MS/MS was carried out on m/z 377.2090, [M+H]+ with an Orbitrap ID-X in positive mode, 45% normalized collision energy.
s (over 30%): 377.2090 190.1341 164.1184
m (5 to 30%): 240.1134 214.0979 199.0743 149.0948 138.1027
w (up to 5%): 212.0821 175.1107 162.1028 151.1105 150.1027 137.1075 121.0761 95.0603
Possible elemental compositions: C21H24N6O (+1.5 ppm), C18H25FN6O2 (-1.5 ppm), C20H29ClN4O (-3.4 ppm); 31 CHNOPSFCl formulas within 5 ppm. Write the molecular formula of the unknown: C21H24N6O. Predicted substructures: benzene ring, piperazine, pyrimidine. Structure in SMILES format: CC(C)c1nccc(N2CCN(c3cc(=O)[nH]nc3-c3ccccc3)CC2)n1.
